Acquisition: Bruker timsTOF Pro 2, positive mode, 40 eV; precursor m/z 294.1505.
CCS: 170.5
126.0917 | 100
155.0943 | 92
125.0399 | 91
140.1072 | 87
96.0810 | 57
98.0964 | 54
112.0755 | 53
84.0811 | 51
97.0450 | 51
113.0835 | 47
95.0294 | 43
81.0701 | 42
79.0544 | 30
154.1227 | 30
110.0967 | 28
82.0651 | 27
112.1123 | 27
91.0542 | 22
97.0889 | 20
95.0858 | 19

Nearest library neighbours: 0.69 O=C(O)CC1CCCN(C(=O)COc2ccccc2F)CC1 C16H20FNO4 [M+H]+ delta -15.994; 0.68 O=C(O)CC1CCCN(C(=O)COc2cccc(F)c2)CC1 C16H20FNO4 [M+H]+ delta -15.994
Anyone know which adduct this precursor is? [M+H]+
Neutral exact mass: 293.1427
What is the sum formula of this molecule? C16H20FNO3
Note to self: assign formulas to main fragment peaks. 155.0943 C8H13NO2+, 126.0917 C7H12NO+, 125.0399 C7H6FO+
Do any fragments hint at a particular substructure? 84.0811 = tetrahydropyridinium (piperidine type)
Inferred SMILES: O=C(COc1ccc(F)cc1)N1CCCC2(CCOC2)C1
